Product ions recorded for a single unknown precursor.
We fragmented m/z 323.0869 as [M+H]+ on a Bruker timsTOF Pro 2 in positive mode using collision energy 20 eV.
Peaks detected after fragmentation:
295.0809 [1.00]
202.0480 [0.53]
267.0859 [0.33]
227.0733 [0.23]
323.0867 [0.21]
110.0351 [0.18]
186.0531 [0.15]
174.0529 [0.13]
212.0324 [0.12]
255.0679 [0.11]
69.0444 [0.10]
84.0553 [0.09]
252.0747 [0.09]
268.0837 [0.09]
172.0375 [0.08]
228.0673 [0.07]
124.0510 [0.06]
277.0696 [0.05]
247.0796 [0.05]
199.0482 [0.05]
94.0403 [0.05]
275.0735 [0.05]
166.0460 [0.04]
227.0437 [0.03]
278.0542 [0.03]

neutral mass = 322.0790
precursor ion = C13H10F3N6O+
fragments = 110.0351 C4H4N3O+; 94.0403 C4H4N3+; 84.0553 C3H6N3+; 69.0444 C3H5N2+
formula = C13H9F3N6O
rdbe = 11
groups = amide, benzene ring, pyrazole, trifluoromethyl
smiles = O=C(Nc1cc[nH]n1)c1cn(-c2cccc(C(F)(F)F)c2)nn1
